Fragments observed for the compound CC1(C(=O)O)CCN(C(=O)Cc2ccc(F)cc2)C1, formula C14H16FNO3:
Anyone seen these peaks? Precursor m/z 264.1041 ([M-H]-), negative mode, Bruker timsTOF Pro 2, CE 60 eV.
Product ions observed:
major	128.0719
moderate	85.0300 / 109.0471 / 135.0247
Ion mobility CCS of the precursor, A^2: 164.1
